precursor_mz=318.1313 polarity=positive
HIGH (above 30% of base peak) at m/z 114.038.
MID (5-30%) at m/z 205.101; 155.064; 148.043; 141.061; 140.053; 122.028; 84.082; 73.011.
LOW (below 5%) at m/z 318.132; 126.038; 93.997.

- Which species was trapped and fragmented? [M+H]+
- If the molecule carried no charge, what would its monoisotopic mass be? 317.1232
- Possible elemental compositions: C21H19NS (+0.6 ppm), C13H23N3O2S2 (+2.7 ppm), C9H19F3N5O2P (+3.7 ppm), C10H21F2N3O4S (+6.1 ppm), C17H19NO5 (-7.3 ppm); 45 CHNOPSFCl formulas within 10 ppm
- Predicted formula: C13H23N3O2S2
- Anything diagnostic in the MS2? 84.082 = tetrahydropyridinium (piperidine type)
- Ring/double-bond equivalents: 4
- Resolved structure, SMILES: Cc1nc(C)c(C(C)N(C)S(=O)(=O)N2CCCCC2)s1
- MS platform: Bruker timsTOF Pro 2
- Collision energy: 40 eV
- Collision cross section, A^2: 172.0
